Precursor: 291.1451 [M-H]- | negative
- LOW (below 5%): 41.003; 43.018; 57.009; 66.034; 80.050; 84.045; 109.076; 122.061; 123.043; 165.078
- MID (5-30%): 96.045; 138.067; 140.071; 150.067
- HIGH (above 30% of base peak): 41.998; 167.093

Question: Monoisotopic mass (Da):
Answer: 292.1535
Question: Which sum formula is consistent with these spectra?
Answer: C14H20N4O3
Question: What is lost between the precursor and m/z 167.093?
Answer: C7H8O2
Question: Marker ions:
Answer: 41.998 = cyanate
Question: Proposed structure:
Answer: O=C(C1CC2CCC1O2)N1CCC(c2n[nH]c(=O)[nH]2)CC1
Question: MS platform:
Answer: Orbitrap ID-X
Question: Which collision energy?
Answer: NCE 60%
